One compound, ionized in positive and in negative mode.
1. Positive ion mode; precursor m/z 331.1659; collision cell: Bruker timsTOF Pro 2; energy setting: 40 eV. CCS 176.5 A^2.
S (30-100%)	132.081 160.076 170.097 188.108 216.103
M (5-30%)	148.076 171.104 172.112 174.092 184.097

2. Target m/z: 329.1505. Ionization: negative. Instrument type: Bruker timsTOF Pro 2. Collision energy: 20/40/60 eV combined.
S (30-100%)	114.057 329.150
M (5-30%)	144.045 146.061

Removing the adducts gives 330.1586 from 331.1659 as [M+H]+; 330.1578 from 329.1505 as [M-H]-.
1. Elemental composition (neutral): C18H22N2O4
2. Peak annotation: from the [M-H]- precursor, 146.061 C9H8NO-; 144.045 C9H6NO-; 114.057 C5H8NO2-
3. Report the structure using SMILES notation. O=C(O)C1CCCN1C(=O)CCCN1C(=O)CCc2ccccc21
